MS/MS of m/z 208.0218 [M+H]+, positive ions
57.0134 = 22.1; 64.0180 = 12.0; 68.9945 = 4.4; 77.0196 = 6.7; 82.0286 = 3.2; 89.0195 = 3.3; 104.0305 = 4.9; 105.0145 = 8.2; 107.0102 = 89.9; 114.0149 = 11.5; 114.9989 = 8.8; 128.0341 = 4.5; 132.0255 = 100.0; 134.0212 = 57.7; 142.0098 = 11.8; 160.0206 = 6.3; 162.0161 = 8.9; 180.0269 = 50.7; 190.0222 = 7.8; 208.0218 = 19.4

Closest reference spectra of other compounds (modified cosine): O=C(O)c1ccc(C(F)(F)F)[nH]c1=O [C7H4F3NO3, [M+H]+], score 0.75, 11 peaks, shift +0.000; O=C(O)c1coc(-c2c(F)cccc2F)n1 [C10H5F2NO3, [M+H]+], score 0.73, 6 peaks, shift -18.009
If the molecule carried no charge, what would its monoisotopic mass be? 207.0143
Which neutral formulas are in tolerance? C7H4F3NO3 (+0.9 ppm), C13H5NS (+1.2 ppm), C10H6FNOS (-4.3 ppm), C5H9N3O2S2 (+4.4 ppm)
Candidate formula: C7H4F3NO3
Neutral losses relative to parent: CO (carbon monoxide) to 180.0269
What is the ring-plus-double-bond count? 5
Proposed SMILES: O=C(O)c1cc(C(F)(F)F)c[nH]c1=O
MS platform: Orbitrap ID-X
CE: 60% (normalized)
